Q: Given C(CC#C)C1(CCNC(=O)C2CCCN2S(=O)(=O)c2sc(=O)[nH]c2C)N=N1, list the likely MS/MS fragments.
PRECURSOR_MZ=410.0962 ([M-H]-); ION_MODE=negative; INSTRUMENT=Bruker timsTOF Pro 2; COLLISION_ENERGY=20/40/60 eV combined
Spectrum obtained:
108.082:7 113.072:29 205.135:100 233.140:10 410.095:11
CCS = 187.4
